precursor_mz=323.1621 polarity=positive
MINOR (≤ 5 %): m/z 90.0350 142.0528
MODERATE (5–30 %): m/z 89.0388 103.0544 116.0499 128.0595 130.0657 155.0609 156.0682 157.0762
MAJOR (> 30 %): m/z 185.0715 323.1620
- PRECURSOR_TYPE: [M+H]+
- Formula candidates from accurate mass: C17H18N6O (+1.9 ppm), C15H23N4O2P (-3.2 ppm), C19H24F2S (-5.8 ppm), C13H23F5O3 (-5.9 ppm), C14H22N6OS (-8.6 ppm); 39 CHNOPSFCl formulas within 10 ppm
- Write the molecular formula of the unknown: C17H18N6O
- Annotate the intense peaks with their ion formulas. 185.0715 C11H9N2O+; 157.0762 C10H9N2+; 156.0682 C10H8N2+; 130.0657 C9H8N+; 116.0499 C8H6N+
- Output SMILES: Cc1ccn(-c2ccc(C(=O)N3CCn4c(C)nnc4C3)cc2)n1
- Which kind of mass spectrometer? Bruker timsTOF Pro 2
- Collision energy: stepped 20/40/60 eV
- Collision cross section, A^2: 186.0
